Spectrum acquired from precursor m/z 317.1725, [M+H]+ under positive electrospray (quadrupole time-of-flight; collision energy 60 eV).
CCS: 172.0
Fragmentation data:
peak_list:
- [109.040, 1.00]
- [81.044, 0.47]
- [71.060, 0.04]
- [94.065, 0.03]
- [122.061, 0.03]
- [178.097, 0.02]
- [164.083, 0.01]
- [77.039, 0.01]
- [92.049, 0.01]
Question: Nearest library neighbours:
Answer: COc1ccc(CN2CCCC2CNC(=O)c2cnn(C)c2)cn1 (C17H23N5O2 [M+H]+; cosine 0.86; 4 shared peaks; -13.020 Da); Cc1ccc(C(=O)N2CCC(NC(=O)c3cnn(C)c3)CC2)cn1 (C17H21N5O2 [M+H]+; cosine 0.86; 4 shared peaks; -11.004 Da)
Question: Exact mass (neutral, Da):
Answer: 316.1648
Question: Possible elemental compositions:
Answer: C15H20N6O2 (+1.4 ppm), C10H23F3N6S (-1.5 ppm), C9H26Cl2N8 (-1.7 ppm), C15H25FN2O2S (+10.0 ppm); 31 CHNOPSFCl formulas within 10 ppm
Question: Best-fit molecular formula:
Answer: C15H20N6O2
Question: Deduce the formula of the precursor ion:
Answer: C15H21N6O2+
Question: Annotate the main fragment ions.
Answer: 109.040 C5H5N2O+; 81.044 C4H5N2+
Question: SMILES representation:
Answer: n1c(C2CCN(C(=O)c3cncn3C)C2)cc(O)nc1N(C)C
Question: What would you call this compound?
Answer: 2-(dimethylamino)-6-[1-(1-methyl-1H-imidazole-5-carbonyl)pyrrolidin-3-yl]pyrimidin-4-ol
